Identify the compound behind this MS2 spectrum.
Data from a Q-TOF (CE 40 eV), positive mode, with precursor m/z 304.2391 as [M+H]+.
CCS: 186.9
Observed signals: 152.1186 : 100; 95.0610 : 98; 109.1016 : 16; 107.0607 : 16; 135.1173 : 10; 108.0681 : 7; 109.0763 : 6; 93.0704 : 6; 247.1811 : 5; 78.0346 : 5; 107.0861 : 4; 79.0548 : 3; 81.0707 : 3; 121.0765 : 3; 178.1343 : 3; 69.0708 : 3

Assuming [M+H]+, what neutral mass results? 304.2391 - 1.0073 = 303.2318 Da.
Within 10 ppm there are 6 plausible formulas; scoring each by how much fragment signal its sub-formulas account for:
C18H29N3O +2.5 ppm, 94%
C16H34NO2P -2.9 ppm, 7%
C11H26FN9 +7.6 ppm, 87%
Assigned: C18H29N3O; ppm error +2.5; rings + double bonds 6.
Candidate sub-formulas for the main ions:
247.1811 C15H23N2O+, loss of C3H7N
152.1186 C8H14N3+, loss of C10H16O
135.1173 C10H15+, loss of C8H15N3O
109.1016 C8H13+, loss of C10H17N3O
109.0763 C6H9N2+, loss of C12H21NO
108.0681 C6H8N2+, loss of C12H22NO
107.0607 C6H7N2+, loss of C12H23NO
95.0610 C5H7N2+, loss of C13H23NO
93.0704 C7H9+, loss of C11H21N3O
Explained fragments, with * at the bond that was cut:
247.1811 *c1ccnc(NC(=O)CC(C)C2CCCCC2)c1
152.1186 *Nc1cc(CN(C)C)ccn1
109.1016 *C(C)C1CCCCC1
109.0763 *Cc1ccnc(N*)c1
Structure: CC(CC(=O)Nc1cc(CN(C)C)ccn1)C1CCCCC1 (C18H29N3O).
